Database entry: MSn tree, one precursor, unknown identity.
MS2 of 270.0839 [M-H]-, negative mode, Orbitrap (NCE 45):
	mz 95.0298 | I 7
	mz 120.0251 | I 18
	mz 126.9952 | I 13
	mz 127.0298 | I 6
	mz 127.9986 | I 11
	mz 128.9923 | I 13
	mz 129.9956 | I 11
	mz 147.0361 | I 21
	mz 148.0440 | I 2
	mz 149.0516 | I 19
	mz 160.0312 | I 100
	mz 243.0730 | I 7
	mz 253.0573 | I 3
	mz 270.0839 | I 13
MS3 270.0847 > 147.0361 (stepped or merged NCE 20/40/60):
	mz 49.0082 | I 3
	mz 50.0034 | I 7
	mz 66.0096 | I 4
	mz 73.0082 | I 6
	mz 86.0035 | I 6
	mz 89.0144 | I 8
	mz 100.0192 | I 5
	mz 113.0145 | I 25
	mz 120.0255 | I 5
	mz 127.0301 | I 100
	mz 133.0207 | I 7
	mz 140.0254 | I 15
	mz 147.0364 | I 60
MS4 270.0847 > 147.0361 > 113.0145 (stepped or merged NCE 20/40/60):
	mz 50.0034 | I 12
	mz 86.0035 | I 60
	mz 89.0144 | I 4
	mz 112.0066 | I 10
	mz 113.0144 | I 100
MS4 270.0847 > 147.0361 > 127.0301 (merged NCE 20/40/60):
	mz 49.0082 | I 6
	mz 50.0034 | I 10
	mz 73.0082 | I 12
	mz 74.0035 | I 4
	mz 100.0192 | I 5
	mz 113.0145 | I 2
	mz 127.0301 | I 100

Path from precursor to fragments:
C15H10F2N3- -(C7H6FN)-> C8H4FN2- -(CH3F)-> C7HN2-
C15H10F2N3- -(C7H6FN)-> C8H4FN2- -(FH)-> C8H3N2-
Q: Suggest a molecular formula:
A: C15H11F2N3
Q: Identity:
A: Spautin-1
Q: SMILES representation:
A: Fc1ccc(CNc2ncnc3ccc(F)cc23)cc1
